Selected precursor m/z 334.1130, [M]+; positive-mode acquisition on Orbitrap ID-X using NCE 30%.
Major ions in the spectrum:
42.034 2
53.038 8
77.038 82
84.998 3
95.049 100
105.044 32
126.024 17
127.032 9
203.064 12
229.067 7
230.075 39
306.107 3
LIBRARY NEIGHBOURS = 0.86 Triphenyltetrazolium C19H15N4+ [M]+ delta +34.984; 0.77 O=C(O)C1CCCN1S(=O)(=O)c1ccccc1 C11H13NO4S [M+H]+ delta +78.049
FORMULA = C18H16N5S+
FRAGMENTS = 77.038 C6H5+
CLASS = Azoles / Tetrazoles
GROUPS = benzene ring, thiazole
SMILES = Cc1sc(-[n+]2nc(-c3ccccc3)nn2-c2ccccc2)nc1C
NAME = Thiazolyl Blue cation
